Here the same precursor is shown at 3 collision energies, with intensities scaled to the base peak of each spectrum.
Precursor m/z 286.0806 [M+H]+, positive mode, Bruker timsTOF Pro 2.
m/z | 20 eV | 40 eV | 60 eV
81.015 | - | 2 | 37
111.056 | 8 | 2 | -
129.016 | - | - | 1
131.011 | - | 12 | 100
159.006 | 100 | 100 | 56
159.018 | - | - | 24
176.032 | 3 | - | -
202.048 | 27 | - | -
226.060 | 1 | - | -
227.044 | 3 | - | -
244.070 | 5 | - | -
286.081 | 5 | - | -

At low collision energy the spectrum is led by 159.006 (C7H2F3O+); at high energy, 131.011 (C6H2F3+) takes over.
FRAGMENTS: 202.048 C9H7F3NO+, 159.006 C7H2F3O+, 131.011 C6H2F3+
FORMULA: C12H10F3N3O2
SMILES: Fc1ccc(F)c(C(=O)NC(C)c2noc(C)n2)c1F
